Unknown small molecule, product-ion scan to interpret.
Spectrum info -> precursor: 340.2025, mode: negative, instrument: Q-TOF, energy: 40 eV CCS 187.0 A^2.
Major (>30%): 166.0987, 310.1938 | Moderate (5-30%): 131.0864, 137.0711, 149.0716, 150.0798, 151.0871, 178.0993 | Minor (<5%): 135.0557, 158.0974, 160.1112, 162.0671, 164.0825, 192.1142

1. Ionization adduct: [M-H]-
2. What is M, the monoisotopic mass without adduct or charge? 341.2103
3. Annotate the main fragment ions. 310.1938 C19H24N3O-; 166.0987 C8H12N3O-; 150.0798 C8H10N2O-
4. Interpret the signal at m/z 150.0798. C8H10N2O-
5. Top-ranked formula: C20H27N3O2
6. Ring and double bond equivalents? 9
7. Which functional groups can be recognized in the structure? amide; alcohol; tertiary amine; benzene ring; piperidine
8. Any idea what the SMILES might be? CN(C)C(=O)c1ccc(CN2CCCC(CO)(c3ccccc3)C2)[nH]1
